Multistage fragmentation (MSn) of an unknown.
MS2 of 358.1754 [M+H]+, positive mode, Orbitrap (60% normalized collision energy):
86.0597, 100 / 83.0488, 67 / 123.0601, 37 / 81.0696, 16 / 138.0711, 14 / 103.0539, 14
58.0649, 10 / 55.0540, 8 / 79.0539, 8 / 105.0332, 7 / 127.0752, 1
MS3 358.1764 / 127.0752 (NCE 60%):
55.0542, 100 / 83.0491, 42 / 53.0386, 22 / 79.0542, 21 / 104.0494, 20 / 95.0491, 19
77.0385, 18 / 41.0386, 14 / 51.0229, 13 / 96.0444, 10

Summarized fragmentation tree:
C19H24N3O4+, minus C12H13N3O2 gives C7H11O2+
Question: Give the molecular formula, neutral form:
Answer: C19H23N3O4
Question: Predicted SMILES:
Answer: C(=O)(CCC1CCOC1)N1CCOCC1c1noc(-c2ccccc2)n1
